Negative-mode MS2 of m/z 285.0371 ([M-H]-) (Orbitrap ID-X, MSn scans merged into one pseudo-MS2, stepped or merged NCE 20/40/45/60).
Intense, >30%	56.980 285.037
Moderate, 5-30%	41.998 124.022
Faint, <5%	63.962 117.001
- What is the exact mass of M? 286.0446
- Formula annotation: C11H14N2O3S2
- Resolved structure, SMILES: O=C(NS(=O)(=O)C1CCC1)c1cnc(C2CC2)s1
